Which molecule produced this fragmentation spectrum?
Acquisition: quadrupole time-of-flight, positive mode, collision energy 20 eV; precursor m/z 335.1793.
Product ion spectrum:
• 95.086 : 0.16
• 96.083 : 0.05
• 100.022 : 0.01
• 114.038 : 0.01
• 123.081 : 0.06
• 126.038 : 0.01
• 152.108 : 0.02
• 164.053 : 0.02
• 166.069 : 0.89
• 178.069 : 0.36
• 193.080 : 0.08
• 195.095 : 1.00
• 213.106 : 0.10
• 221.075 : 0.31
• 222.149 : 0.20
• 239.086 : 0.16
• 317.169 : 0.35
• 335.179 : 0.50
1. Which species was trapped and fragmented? [M+H]+
2. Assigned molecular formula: C18H26N2O2S
3. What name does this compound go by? 2,2-dicyclopropyl-1-{4-hydroxy-4-[(4-methyl-1,3-thiazol-2-yl)methyl]piperidin-1-yl}ethan-1-one
4. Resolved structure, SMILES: Cc1csc(CC2(O)CCN(C(=O)C(C3CC3)C3CC3)CC2)n1
